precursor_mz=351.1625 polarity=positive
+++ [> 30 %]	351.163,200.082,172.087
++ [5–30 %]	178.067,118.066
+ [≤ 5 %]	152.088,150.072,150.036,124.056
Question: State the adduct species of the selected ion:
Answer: [M+H]+
Question: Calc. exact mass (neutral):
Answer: 350.1543
Question: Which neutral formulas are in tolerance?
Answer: C20H19FN4O (+2.7 ppm), C13H27N4O3PS (+3.1 ppm), C11H23ClN8O3 (-8.4 ppm); 61 CHNOPSFCl formulas within 10 ppm
Question: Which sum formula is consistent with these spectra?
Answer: C20H19FN4O
Question: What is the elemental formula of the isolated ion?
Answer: C20H20FN4O+
Question: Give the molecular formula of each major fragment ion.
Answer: 200.082 C11H10N3O+; 178.067 C10H9FNO+; 172.087 C10H10N3+; 118.066 C8H8N+
Question: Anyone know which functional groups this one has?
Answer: amide, benzene ring, aryl fluoride
Question: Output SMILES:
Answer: Cn1c(CC(=O)N2CCCc3cccc(F)c32)nnc1-c1ccccc1
Question: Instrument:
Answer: Bruker timsTOF Pro 2
Question: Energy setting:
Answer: 40 eV
Question: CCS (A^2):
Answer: 185.4
